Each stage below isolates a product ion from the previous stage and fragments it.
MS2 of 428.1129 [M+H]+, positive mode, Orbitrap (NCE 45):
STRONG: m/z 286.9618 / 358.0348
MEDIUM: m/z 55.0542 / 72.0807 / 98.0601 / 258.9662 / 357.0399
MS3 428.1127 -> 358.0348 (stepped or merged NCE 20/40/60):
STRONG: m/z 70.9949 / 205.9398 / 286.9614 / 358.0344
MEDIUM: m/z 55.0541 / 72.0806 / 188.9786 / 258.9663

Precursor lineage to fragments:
C18H26N3O3S3+ -(C5H10)-> C13H16N3O3S3+
formula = C18H25N3O3S3
name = 4-[4-METHYL-5-(PYRROLIDINE-1-CARBONYL)-1,3-THIAZOL-2-YL]-N-(2-METHYLBUTAN-2-YL)THIOPHENE-2-SULFONAMIDE
smiles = CCC(C)(C)NS(=O)(=O)c1cc(-c2nc(C)c(C(=O)N3CCCC3)s2)cs1
